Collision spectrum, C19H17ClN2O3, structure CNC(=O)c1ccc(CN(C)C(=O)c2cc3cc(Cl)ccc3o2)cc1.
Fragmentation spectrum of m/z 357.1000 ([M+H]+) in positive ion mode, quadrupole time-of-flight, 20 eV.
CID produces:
<peaks>
{120.0819, 0.12}
{148.0765, 0.96}
{178.9905, 0.04}
{192.0215, 0.03}
{222.0321, 0.02}
{300.0794, 0.07}
{326.0591, 0.11}
{357.1013, 1.00}
</peaks>
Ion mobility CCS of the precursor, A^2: 192.7
